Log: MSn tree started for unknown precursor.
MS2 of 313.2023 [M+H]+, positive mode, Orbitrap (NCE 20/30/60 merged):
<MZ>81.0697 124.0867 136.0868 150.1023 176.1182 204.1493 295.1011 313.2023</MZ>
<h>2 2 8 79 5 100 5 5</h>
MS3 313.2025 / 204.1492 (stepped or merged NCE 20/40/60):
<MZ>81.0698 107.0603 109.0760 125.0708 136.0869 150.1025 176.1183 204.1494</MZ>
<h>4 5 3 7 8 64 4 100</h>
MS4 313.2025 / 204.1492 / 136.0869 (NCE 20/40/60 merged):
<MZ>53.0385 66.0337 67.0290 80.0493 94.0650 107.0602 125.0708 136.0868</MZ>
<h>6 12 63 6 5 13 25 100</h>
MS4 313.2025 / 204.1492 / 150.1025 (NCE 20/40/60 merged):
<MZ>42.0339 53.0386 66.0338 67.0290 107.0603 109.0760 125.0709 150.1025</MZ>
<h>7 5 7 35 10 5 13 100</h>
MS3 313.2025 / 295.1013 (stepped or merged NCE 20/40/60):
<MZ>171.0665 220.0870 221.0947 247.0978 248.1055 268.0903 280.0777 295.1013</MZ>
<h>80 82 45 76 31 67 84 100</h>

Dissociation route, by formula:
C18H25N4O+, minus C6H7NO gives C12H18N3+, minus C5H8 gives C7H10N3+
C18H25N4O+, minus C6H7NO gives C12H18N3+, minus C4H6 gives C8H12N3+
Question: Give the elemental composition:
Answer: C18H24N4O
Question: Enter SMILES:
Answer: Cc1cccc(OCC2CCCN(c3nc(C)cc(C)n3)C2)n1
